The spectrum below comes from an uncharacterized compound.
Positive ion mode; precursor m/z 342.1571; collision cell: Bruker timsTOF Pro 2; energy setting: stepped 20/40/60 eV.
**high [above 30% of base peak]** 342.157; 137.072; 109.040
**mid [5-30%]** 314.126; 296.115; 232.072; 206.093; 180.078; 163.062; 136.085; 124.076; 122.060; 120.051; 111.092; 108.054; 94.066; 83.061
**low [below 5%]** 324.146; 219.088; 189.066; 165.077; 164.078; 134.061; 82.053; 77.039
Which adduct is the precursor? [M+H]+. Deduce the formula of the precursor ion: C17H20N5O3+. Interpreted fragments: 314.126 C15H16N5O3+, 232.072 C11H10N3O3+, 124.076 C7H10NO+, 111.092 C6H11N2+, 83.061 C4H7N2+. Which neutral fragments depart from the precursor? C2H4 (ethylene) to 314.126. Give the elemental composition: C17H19N5O3. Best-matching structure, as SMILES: n1oc(-c2cc(C)nn2CC)nc1CC(=O)Nc1ccccc1OC.
